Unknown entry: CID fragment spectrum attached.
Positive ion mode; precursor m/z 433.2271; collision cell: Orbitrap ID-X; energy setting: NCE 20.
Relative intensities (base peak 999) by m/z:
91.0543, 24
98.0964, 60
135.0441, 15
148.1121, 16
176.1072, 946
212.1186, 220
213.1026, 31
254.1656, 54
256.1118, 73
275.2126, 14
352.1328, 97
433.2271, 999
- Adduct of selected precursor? [M+H]+
- Top-ranked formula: C22H32N4O3S
- Compound: 4-({3,5-DIMETHYL-4-[(4-METHYLPIPERIDIN-1-YL)SULFONYL]-1H-PYRAZOL-1-YL}METHYL)-N-(PROPAN-2-YL)BENZAMIDE
- Canonical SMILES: Cc1nn(Cc2ccc(C(=O)NC(C)C)cc2)c(C)c1S(=O)(=O)N1CCC(C)CC1
